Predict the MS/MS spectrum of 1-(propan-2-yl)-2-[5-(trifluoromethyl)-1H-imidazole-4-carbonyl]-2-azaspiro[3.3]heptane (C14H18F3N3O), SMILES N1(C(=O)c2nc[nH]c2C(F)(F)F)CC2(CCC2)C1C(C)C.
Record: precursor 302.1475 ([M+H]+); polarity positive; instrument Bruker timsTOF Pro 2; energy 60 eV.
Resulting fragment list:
m/z 77.0391 intensidad 24 <C6H5+>
m/z 79.0545 intensidad 77 <C6H7+>
m/z 81.0702 intensidad 111 <C6H9+>
m/z 87.9996 intensidad 48
m/z 108.0059 intensidad 26
m/z 115.0107 intensidad 131 <C4HF2N2+>
m/z 115.9951 intensidad 416
m/z 135.0171 intensidad 348 <C4H2F3N2+>
m/z 143.0057 intensidad 467 <C5HF2N2O+>
m/z 163.0122 intensidad 1000 <C5H2F3N2O+>
Ion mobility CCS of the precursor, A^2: 160.4
